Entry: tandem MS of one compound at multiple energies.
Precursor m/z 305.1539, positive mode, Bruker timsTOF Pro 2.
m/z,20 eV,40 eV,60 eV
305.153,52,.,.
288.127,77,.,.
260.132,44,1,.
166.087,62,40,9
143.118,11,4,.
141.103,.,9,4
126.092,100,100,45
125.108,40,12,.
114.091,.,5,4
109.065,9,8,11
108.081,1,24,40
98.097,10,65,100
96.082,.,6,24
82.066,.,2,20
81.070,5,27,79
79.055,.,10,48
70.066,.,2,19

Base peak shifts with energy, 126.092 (C7H12NO+) first, then 98.097 (C6H12N+) at the top of the ramp.
{"adduct": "[M+H]+", "fragments": "288.127 C13H22NO4S+, 260.132 C12H22NO3S+, 166.087 C9H12NO2+, 143.118 C7H15N2O+, 126.092 C7H12NO+, 125.108 C7H13N2+, 109.065 C7H9O+, 108.081 C7H10N+", "formula": "C13H24N2O4S", "smiles": "O=C(CS(=O)(=O)CC(C)C)N1CC(C(N)=O)CCC1C"}
